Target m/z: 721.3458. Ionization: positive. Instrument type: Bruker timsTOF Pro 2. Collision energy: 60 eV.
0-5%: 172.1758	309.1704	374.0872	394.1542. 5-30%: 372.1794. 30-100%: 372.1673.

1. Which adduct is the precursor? [2M+Na]+
2. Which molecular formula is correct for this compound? C21H23N3O2
